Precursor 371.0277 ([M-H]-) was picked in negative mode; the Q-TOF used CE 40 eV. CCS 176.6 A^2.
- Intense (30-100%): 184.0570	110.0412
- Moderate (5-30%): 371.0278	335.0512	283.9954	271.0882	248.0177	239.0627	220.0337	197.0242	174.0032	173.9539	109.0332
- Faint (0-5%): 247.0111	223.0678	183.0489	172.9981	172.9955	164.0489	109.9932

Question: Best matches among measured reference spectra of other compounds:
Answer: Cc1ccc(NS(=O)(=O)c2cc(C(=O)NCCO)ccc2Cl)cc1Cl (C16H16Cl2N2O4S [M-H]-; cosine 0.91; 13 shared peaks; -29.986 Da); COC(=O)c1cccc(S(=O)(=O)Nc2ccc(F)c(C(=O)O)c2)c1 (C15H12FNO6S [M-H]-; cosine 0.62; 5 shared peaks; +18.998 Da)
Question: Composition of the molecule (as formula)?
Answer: C15H14ClFN2O4S
Question: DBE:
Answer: 9
Question: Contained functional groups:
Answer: amide, alcohol, aniline nitrogen, sulfonamide, benzene ring, aryl fluoride, aryl chloride
Question: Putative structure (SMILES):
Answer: O=C(NCCO)c1ccc(Cl)c(S(=O)(=O)Nc2ccc(F)cc2)c1
